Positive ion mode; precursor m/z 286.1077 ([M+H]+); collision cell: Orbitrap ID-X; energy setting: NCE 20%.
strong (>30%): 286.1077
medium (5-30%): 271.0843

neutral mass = 285.1001
precursor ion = C16H16NO4+
formula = C16H15NO4
rdbe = 10
class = Organoheterocyclic compounds > Quinolines and derivatives > Benzoquinolines
groups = phenol, methoxy, benzene ring, pyridine
smiles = COc1cc2c(c(OC)c1O)c(=O)c1ccccc1n2C
